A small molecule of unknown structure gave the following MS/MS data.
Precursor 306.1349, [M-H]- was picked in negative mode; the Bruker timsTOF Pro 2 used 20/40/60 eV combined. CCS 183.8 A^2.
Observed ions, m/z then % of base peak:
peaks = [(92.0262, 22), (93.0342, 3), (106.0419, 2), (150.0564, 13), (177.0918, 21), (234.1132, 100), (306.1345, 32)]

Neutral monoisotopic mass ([M-H]-): 306.1349 + 1.0073 = 307.1422 Da
24 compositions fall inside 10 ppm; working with C16H21NO5 (+0.7 ppm; RDBE 7).
Fragment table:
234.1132 C13H16NO3-, loss of C3H4O2
177.0918 C11H13O2-, loss of C5H7NO3
150.0564 C8H8NO2-, loss of C8H12O3
93.0342 C6H5O-, loss of C10H15NO4
92.0262 C6H4O-, loss of C10H16NO4
Give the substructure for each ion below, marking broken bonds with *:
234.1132 *N(C)C(=O)c1cccc(OCC2CCCO2)c1
177.0918 *c1cccc(OCC2CCCO2)c1
150.0564 *Oc1cccc(C(=O)N(*)C)c1
93.0342 *Oc1cccc(*)c1
This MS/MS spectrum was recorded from CN(CCC(=O)O)C(=O)c1cccc(OCC2CCCO2)c1, which has the formula C16H21NO5.
